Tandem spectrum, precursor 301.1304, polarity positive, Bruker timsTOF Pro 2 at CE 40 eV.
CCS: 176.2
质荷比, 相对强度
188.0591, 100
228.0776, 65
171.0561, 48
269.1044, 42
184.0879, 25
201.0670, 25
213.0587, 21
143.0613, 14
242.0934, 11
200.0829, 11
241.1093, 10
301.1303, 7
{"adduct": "[M+H]+", "neutral_losses": "CH4O (methanol) to 269.1044", "formula": "C15H16N4O3", "smiles": "COCc1nc(C)cc(Nc2ccc3c(c2)oc(=O)n3C)n1"}
